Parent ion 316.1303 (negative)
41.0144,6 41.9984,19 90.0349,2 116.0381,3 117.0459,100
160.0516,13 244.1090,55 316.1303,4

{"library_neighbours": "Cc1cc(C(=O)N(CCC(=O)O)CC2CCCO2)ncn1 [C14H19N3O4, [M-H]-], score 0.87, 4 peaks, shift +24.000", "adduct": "[M-H]-", "neutral_mass": "317.1376", "formula": "C16H19N3O4", "fragments": "244.1090 C13H14N3O2-, 160.0516 C8H6N3O-, 117.0459 C7H5N2-, 116.0381 C7H4N2-, 41.9984 CNO-", "diagnostic_ions": "41.9984 = cyanate", "groups": "carboxylic acid, amide, benzene ring, pyrazole", "smiles": "C1CCOC1CN(CCC(=O)O)C(=O)c1ccc2[nH]ncc2c1", "instrument": "Orbitrap ID-X, MSn scans merged into one pseudo-MS2", "collision_energy": "merged NCE 20/30/40/60"}
